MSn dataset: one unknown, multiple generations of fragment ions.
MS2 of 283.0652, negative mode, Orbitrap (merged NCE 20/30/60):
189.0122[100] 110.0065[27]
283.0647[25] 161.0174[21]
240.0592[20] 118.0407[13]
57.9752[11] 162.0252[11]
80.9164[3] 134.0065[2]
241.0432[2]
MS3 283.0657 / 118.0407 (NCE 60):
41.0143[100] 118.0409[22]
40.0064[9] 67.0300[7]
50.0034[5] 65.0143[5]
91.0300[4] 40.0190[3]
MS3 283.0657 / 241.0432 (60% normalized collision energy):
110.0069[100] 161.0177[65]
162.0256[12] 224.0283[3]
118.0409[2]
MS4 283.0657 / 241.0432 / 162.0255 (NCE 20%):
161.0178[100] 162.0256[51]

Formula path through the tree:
C14H11N4OS-, minus CH2N2 gives C13H9N2OS-, minus C5H3O gives C8H6N2S-
{"adduct": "[M-H]-", "formula": "C14H12N4OS", "name": "Nolatrexed", "smiles": "Cc1ccc2[nH]c(N)nc(=O)c2c1Sc1ccncc1"}
